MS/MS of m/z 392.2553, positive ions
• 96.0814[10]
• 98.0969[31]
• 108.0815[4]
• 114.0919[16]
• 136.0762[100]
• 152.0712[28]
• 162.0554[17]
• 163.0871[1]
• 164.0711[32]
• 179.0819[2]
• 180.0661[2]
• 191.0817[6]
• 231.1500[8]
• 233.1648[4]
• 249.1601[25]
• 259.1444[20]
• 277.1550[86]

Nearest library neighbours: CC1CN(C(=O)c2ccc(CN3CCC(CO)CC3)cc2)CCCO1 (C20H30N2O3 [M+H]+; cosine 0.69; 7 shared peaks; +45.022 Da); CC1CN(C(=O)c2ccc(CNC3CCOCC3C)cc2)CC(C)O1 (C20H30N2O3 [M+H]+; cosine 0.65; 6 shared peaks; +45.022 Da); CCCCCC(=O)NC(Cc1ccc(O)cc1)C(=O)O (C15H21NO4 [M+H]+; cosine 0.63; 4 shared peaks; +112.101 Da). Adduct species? [M+H]+. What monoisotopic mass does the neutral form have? 391.2471. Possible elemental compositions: C21H33N3O4 (+2.3 ppm), C19H30FN7O (-4.0 ppm), C13H32F3N7O3 (-9.8 ppm); 34 CHNOPSFCl formulas within 10 ppm. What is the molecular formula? C21H33N3O4. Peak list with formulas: 277.1550 C15H21N2O3+, 259.1444 C15H19N2O2+, 249.1601 C14H21N2O2+, 164.0711 C9H10NO2+, 162.0554 C9H8NO2+, 136.0762 C8H10NO+, 114.0919 C6H12NO+, 98.0969 C6H12N+. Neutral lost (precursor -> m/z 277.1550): C6H13NO. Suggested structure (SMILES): Cc1cn(C)c(CC(=O)N2CCCC(C)(O)C2)c1C(=O)N1CCCC(C)(O)C1. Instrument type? Bruker timsTOF Pro 2. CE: 40 eV. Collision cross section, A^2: 197.3.
